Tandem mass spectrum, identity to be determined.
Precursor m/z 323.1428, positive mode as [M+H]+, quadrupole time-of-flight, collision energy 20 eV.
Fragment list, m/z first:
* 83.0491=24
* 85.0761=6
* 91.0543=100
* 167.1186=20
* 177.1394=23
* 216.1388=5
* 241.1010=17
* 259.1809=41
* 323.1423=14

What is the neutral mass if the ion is [M+H]+? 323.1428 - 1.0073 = 322.1355 Da.
The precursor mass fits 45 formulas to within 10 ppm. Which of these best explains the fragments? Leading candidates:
C16H22N2O3S +1.3 ppm, 100%
C13H23FN2O4S -2.3 ppm, 100%
C10H23N6O2PS +4.5 ppm, 100%
C9H19FN8O2S +6.1 ppm, 100%
Tied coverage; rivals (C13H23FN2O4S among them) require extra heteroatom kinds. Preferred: C16H22N2O3S, +1.3 ppm, RDBE 7.
Peak-by-peak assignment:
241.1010 C11H17N2O2S+, loss of C5H6O
167.1186 C9H15N2O+, loss of C7H8O2S
91.0543 C7H7+, loss of C9H16N2O3S; benzyl/tropylium
85.0761 C4H9N2+, loss of C12H14O3S
83.0491 C5H7O+, loss of C11H16N2O2S
Substructure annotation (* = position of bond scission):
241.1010 *N1CCN(S(=O)(=O)Cc2ccccc2)CC1
167.1186 *N1CCN(C(=O)C2CC2C)CC1
91.0543 *Cc1ccccc1
85.0761 *N1CCN(*)CC1
What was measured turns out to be c1cccc(CS(=O)(=O)N2CCN(C(=O)C3CC3C)CC2)c1, i.e. C16H22N2O3S.
Mirror-image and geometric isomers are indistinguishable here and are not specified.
